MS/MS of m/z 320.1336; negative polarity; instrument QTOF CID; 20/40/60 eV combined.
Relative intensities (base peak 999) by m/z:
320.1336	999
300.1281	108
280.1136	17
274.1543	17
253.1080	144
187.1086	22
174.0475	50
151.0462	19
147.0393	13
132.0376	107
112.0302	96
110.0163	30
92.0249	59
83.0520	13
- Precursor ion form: [M-H]-
- Formula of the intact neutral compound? C15H17F2N5O
- In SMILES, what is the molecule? c1ccc(CN2CCCC2C(=O)Nc2cnn(C(F)F)c2)nc1
- Compound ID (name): N-[1-(difluoromethyl)-1H-pyrazol-4-yl]-1-[(pyridin-2-yl)methyl]pyrrolidine-2-carboxamide
